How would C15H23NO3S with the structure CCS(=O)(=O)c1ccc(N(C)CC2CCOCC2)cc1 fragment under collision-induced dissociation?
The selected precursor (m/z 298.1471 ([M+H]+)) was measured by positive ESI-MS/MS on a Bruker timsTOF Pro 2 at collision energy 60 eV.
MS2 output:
Abundant: m/z 106.0657 / 107.0732 / 119.0734 / 120.0807 / 122.0607 / 154.0326
Less abundant: m/z 79.0547 / 99.0807
